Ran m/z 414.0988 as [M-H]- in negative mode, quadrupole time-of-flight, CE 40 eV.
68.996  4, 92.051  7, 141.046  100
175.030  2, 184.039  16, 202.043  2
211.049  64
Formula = C20H13F4N5O
Fragments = 211.049 C10H6F3N2-; 141.046 C9H5N2-; 92.051 C6H6N-; 68.996 CF3-
Groups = amide, benzene ring, pyrazole, trifluoromethyl, aryl fluoride
Smiles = O=C(Nc1ccc(-n2cccn2)c(F)c1)c1cnn(-c2ccccc2)c1C(F)(F)F
